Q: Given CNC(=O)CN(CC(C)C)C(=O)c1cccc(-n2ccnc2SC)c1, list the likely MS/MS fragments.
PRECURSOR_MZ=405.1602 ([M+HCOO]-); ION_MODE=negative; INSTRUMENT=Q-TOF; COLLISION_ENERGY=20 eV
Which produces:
112.0278 = 7 C4H4N2O2-; 169.0980 = 100 C8H13N2O2-; 189.0502 = 7 C10H9N2S-; 246.0691 = 2 C12H12N3OS-; 302.1325 = 19 C16H20N3OS-; 359.1543 = 30 C18H23N4O2S-
Ion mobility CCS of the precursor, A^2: 200.0
